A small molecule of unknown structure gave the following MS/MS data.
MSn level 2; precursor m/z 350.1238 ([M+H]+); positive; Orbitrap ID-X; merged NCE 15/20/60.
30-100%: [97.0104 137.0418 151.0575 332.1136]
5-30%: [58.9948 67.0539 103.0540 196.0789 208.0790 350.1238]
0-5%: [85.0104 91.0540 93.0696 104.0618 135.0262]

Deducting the [M+H]+ adduct from the precursor gives 350.1238 - 1.0073 = 349.1165 Da.
39 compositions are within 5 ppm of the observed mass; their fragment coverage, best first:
C10H19N7O5S -0.9 ppm, 100%
C18H23NO2S2 -1.4 ppm, 100%
C13H24ClN5S2 +1.0 ppm, 72%
C18H23NO2S2 and C10H19N7O5S explain the fragments about equally well. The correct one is C18H23NO2S2 (-1.4 ppm, RDBE 8).
Product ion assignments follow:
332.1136 C18H22NOS2+, loss of water (H2O)
208.0790 C11H14NOS+, loss of C7H10OS
196.0789 C10H14NOS+, loss of C8H10OS
151.0575 C9H11S+, loss of C9H13NO2S
137.0418 C8H9S+, loss of C10H15NO2S
135.0262 C8H7S+, loss of C10H17NO2S
97.0104 C5H5S+, loss of C13H19NO2S
67.0539 C5H7+, loss of C13H17NO2S2
Compound: CC(O)(CNC(=O)C1(c2cccs2)CCCC1)Cc1ccsc1; Formula: C18H23NO2S2
